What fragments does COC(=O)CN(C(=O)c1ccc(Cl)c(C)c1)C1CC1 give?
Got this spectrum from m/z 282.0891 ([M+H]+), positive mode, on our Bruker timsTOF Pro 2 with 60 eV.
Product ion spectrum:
	153.0222:2
	153.0111:7 <C8H6ClO+>
	125.0158:100 <C7H6Cl+>
	99.0002:31
	90.0463:14 <C7H6+>
	89.0390:42 <C7H5+>
